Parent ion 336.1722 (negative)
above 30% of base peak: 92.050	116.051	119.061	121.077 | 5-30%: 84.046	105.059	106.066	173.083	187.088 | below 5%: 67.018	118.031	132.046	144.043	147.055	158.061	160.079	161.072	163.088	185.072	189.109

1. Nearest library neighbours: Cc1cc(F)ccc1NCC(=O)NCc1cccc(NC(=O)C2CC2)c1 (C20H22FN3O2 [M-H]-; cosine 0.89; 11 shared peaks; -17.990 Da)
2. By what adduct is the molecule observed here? [M-H]-
3. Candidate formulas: C20H23N3O2 (+1.3 ppm), C10H24FN9OS (-4.1 ppm), C12H24FN5O5 (+9.9 ppm); 30 CHNOPSFCl formulas within 10 ppm
4. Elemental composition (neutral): C20H23N3O2
5. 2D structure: Cc1ccccc1NCC(=O)NCc1cccc(NC(=O)C2CC2)c1
6. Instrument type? Bruker timsTOF Pro 2
7. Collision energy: 60 eV
8. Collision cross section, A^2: 183.1
